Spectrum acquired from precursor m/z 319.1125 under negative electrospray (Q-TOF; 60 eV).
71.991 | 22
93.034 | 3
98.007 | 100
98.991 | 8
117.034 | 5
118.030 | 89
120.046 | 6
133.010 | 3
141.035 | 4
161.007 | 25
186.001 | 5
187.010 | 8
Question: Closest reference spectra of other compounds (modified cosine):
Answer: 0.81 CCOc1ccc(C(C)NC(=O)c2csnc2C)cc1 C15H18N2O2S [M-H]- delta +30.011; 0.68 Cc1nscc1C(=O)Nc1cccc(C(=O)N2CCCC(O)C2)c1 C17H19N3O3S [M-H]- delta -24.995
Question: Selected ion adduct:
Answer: [M-H]-
Question: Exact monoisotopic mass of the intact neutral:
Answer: 320.1195
Question: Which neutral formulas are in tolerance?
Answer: C16H20N2O3S (+1.0 ppm), C14H22F2N2S2 (+1.7 ppm), C9H23ClFN4O3P (+5.4 ppm), C13H22Cl2N4O (+8.5 ppm), C12H22ClN4O2P (+9.0 ppm); 55 CHNOPSFCl formulas within 10 ppm
Question: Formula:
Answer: C16H20N2O3S
Question: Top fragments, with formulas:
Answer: 98.007 C4H4NS-, 93.034 C6H5O-
Question: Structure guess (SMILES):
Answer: CCOc1ccc(C(COC)NC(=O)c2csnc2C)cc1
Question: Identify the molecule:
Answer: N-[1-(4-ethoxyphenyl)-2-methoxyethyl]-3-methyl-1,2-thiazole-4-carboxamide
